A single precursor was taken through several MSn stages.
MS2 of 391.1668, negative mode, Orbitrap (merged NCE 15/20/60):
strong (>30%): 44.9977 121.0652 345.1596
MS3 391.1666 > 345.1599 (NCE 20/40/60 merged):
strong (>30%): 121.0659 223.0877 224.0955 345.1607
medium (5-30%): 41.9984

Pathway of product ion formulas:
C23H23N2O4- -(CH2O2)-> C22H21N2O2-
What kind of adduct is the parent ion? [M+HCOO]-
What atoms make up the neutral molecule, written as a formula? C22H22N2O2
Best-matching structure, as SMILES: Cc1ccc(OCc2ccc(C(=O)NCc3cccnc3)cc2)cc1C
Molecule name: 4-[(3,4-dimethylphenoxy)methyl]-N-(pyridin-3-ylmethyl)benzamide
